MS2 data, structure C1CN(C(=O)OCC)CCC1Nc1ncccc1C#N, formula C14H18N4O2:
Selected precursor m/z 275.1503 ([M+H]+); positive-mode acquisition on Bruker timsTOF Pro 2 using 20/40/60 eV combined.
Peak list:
S, 30-100%: m/z 156.1026 [C8H14NO2+] 128.0713 [C6H10NO2+] 84.0810 [C5H10N+]
M, 5-30%: m/z 229.1091 [C12H13N4O+] 120.0561 [C6H6N3+] 112.1123 [C7H14N+] 103.0295 [C6H3N2+]
W, 0-5%: m/z 275.1496 [C14H19N4O2+] 158.0720 [C9H8N3+] 110.0609 [C6H8NO+] 82.0652 [C5H8N+] 74.0238 [C2H4NO2+] 67.0542 [C5H7+]
CCS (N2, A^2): 165.4
